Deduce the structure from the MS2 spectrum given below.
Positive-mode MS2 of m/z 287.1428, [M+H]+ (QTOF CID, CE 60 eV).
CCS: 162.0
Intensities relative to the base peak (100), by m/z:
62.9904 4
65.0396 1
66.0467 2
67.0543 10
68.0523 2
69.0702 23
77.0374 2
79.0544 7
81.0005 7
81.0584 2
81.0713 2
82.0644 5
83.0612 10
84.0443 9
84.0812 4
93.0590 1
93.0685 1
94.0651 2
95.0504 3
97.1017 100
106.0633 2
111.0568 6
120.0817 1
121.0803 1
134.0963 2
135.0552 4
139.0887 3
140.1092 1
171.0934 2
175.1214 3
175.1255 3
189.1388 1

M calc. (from [M+H]+): 287.1428 - 1.0073 = 286.1355 Da
29 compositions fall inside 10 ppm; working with C13H22N2O3S (+1.4 ppm; RDBE 4).
Observed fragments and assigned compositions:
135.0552 C7H7N2O+, loss of C6H16O2S
111.0568 C5H7N2O+, loss of C8H16O2S
97.1017 C7H13+, loss of C6H10N2O3S
83.0612 C4H7N2+, loss of C9H16O3S
81.0005 CH5O2S+, loss of C12H18N2O
79.0544 C6H7+, loss of C7H16N2O3S
69.0702 C5H9+, loss of C8H14N2O3S
67.0543 C5H7+, loss of C8H16N2O3S
62.9904 CH3OS+, loss of C12H20N2O2
Matched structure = 5-(1-ethylcyclopentyl)-3-(2-methanesulfonylpropan-2-yl)-1,2,4-oxadiazole, C13H22N2O3S, CCC1(c2nc(C(C)(C)S(C)(=O)=O)no2)CCCC1
